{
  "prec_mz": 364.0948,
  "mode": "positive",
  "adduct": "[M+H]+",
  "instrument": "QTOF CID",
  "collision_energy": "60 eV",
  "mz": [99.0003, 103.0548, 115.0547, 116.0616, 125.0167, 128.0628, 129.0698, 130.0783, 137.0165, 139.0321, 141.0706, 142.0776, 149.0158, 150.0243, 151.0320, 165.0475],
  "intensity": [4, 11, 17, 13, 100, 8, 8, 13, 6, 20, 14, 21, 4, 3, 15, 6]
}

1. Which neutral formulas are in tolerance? C18H18ClNO5 (+0.5 ppm), C10H18N7O4PS (-0.9 ppm), C15H19ClFNO6 (-2.7 ppm), C11H12F3N7O4 (-7.6 ppm); 111 CHNOPSFCl formulas within 10 ppm
2. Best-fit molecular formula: C18H18ClNO5
3. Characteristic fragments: 125.0167 = chlorobenzyl
4. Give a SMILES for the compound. O=C(O)c1ccc(CNC(=O)C2(c3ccccc3Cl)CCOCC2)o1
